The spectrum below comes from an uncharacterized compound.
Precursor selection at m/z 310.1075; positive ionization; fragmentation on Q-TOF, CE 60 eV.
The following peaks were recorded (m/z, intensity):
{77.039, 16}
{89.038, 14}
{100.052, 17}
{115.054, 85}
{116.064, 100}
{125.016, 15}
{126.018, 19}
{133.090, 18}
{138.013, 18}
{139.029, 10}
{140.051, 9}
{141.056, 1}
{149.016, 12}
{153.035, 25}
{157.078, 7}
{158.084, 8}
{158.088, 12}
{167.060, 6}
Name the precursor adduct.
[M+H]+
Q: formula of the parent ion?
C13H17ClN5O2+
Which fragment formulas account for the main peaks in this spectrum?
133.090 C9H11N+, 125.016 C7H6Cl+, 116.064 C9H8+, 115.054 C9H7+, 77.039 C6H5+
Assign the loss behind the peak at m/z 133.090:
C4H6ClN4O2
What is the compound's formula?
C13H16ClN5O2
Index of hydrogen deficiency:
8
Substructures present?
amide; methoxy; benzene ring; aryl chloride
Resolved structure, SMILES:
n1cn(CC(=O)NC(C)C(OC)c2ccc(Cl)cc2)nn1
